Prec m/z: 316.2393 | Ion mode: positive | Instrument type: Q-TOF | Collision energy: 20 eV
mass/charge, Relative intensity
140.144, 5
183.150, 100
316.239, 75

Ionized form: [M+H]+
Formula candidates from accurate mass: C16H30FN3O2 (-0.6 ppm), C18H34ClNO (-2.8 ppm), C19H29N3O (+3.0 ppm), C14H29F4N3 (+7.2 ppm), C12H26FN9 (+7.9 ppm); 8 CHNOPSFCl formulas within 10 ppm
What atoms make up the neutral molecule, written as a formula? C19H29N3O
What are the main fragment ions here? 183.150 C10H19N2O+; 140.144 C9H18N+
What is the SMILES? CCCN1CCC(CNC(=O)NC2Cc3ccccc3C2)CC1
Name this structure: 3-(2,3-dihydro-1H-inden-2-yl)-1-[(1-propylpiperidin-4-yl)methyl]urea
